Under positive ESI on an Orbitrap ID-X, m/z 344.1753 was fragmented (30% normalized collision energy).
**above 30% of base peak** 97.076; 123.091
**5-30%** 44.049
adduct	[M+H]+
neutral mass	343.1678
formula	C14H25N5O3S
precursor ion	C14H26N5O3S+
smiles	Cc1c(C(C)NC(=O)NC2CCN(S(C)(=O)=O)CC2)cnn1C
